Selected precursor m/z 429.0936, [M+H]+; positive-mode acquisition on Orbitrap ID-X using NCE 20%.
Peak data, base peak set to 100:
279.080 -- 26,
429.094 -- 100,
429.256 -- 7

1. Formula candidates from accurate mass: C21H20N2O4S2 (-0.3 ppm), C15H17ClF4N4O4 (-2.6 ppm), C18H21FN2O5S2 (-3.0 ppm), C22H21O5PS (+3.7 ppm); 155 CHNOPSFCl formulas within 5 ppm
2. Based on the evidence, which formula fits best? C21H20N2O4S2
3. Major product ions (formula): 279.080 C13H15N2O3S+
4. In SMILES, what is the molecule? COc1ccc(-c2nc(NC(=O)CSc3ccccc3)sc2CCC(=O)O)cc1
